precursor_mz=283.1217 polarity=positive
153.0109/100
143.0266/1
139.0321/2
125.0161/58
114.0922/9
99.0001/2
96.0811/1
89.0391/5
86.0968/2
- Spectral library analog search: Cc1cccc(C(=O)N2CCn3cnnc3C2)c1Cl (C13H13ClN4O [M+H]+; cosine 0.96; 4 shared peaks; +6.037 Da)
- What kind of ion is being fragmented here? [M+H]+
- Molecular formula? C14H19ClN2O2
- Proposed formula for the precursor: C14H20ClN2O2+
- m/z 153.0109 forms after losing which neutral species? C6H14N2O
- Structural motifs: amide, tertiary amine, benzene ring, morpholine, aryl chloride
- Report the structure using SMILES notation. Cc1ccc(C(=O)NCC2CN(C)CCO2)cc1Cl
- Molecule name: 3-chloro-4-methyl-N-[(4-methylmorpholin-2-yl)methyl]benzamide
- Which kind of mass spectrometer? Bruker timsTOF Pro 2
- Energy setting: 40 eV
- Collision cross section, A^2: 174.3
